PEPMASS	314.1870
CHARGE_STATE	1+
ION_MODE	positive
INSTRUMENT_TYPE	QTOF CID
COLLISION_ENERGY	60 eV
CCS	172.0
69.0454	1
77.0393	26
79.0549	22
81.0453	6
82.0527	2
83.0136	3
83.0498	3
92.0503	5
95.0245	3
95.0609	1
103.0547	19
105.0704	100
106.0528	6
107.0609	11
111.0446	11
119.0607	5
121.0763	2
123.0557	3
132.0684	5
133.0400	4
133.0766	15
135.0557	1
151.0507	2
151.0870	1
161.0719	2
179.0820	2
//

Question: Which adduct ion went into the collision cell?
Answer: [M+H]+
Question: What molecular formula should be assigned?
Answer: C18H23N3O2
Question: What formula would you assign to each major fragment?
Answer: 105.0704 C8H9+; 79.0549 C6H7+; 77.0393 C6H5+
Question: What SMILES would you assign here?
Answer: Cc1ccccc1CN(C)C(=O)C1CCCOC1c1ncc[nH]1
